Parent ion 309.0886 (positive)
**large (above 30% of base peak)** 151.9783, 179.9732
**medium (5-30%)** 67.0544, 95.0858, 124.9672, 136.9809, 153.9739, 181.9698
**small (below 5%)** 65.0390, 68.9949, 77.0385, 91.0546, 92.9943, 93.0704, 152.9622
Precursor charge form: [M+H]+
Which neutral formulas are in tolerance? C18H8N6 (+0.9 ppm), C12H15F3N2O2S (+2.2 ppm), C11H20ClF3O2S (-3.7 ppm); 62 CHNOPSFCl formulas within 10 ppm
From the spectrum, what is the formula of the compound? C12H15F3N2O2S
Looking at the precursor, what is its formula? C12H16F3N2O2S+
Output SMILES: O=C(NCC1CCCCC1O)c1ncsc1C(F)(F)F
MS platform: Bruker timsTOF Pro 2
Energy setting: 60 eV
CCS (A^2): 162.5
